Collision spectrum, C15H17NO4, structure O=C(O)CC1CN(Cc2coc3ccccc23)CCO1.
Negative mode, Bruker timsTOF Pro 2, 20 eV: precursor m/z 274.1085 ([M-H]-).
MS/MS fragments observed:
119.048 (5, C8H7O-), 147.045 (100), 158.060 (3, C10H8NO-), 186.092 (8, C12H12NO-), 200.106 (12, C13H14NO-), 230.117 (7, C14H16NO2-), 274.109 (55, C15H16NO4-)
